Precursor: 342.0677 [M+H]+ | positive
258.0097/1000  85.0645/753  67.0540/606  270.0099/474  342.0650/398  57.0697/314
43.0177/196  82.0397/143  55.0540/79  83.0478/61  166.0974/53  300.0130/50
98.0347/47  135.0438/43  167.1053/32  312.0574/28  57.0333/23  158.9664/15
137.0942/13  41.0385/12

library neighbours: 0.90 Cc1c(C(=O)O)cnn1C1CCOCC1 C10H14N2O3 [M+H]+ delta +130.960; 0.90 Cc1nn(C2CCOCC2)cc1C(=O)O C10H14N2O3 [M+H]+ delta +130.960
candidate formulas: C9H13F2N5O5S (-0.4 ppm), C14H16ClN3O3S (+1.0 ppm), C15H9ClFN7 (+3.6 ppm); 57 CHNOPSFCl formulas within 5 ppm
formula: C14H16ClN3O3S
groups: sulfonamide, benzene ring, pyrazole, aryl chloride
smiles: O=S(=O)(Nc1cnn(C2CCOCC2)c1)c1cccc(Cl)c1
instrument: Orbitrap ID-X
collision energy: NCE 30%
